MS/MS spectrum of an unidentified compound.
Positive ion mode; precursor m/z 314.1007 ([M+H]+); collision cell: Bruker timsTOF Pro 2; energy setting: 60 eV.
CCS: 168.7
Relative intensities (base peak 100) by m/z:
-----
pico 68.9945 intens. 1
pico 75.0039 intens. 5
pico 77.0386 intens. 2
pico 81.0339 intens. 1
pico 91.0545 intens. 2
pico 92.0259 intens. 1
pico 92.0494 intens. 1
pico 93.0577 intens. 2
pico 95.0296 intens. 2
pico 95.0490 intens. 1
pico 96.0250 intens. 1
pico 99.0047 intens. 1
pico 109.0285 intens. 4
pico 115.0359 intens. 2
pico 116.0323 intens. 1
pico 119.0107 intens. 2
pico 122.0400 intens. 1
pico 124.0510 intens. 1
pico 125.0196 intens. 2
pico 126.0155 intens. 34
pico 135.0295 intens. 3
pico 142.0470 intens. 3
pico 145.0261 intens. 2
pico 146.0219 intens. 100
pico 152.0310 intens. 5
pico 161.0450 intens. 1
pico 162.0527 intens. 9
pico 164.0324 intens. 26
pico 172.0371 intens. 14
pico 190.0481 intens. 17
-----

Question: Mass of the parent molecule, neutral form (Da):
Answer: 313.0926
Question: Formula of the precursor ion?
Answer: C15H15F3NO3+
Question: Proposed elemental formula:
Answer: C15H14F3NO3
Question: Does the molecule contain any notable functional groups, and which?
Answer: methoxy; benzene ring; pyridine; trifluoromethyl
Question: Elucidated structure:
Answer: COc1ccc(OCCn2cc(C(F)(F)F)ccc2=O)cc1
